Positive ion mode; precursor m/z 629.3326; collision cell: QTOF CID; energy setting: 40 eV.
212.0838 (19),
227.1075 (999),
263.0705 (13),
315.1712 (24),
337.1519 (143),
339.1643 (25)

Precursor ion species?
[2M+H]+
Deduce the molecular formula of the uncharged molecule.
C18H22N2O3
Molecular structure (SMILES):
c1(OC)cccc(C(NC(=O)CNC)c2cccc(OC)c2)c1
